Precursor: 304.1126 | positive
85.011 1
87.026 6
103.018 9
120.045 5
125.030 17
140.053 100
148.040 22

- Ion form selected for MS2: [M+H]+
- Provide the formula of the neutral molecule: C15H17N3O2S
- Predicted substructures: amide; benzene ring; thiazole
- SMILES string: O=C(NC(C)c1nc(CC)cs1)c1ccc(C(N)=O)cc1
- What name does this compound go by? N1-[1-(4-ethyl-1,3-thiazol-2-yl)ethyl]benzene-1,4-dicarboxamide
- Which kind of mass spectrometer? Bruker timsTOF Pro 2
- Energy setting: 40 eV
- CCS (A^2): 175.6
